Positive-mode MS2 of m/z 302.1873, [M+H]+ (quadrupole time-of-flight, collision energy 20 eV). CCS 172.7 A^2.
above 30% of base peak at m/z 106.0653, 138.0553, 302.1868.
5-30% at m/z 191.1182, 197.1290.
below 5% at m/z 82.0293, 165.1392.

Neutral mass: 301.1790. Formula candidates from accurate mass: C15H28NO3P (-2.2 ppm), C9H25ClFN7O (+2.4 ppm), C17H23N3O2 (+3.3 ppm), C12H21F2N7 (-8.7 ppm); 16 CHNOPSFCl formulas within 10 ppm. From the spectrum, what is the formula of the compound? C17H23N3O2. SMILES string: CCCN(CCc1ccccn1)C(=O)c1c(C)noc1CC. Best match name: 5-ethyl-3-methyl-N-propyl-N-[2-(pyridin-2-yl)ethyl]-1,2-oxazole-4-carboxamide.
